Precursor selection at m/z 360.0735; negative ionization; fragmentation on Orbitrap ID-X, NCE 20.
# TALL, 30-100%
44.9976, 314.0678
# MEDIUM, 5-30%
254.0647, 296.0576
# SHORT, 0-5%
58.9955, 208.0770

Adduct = [M+HCOO]-
Formula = C14H18FNO2S2
Groups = amide, alcohol, thioether, benzene ring, aryl fluoride
Smiles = C1CSCC(O)(CNC(=O)Cc2ccc(F)cc2)CS1
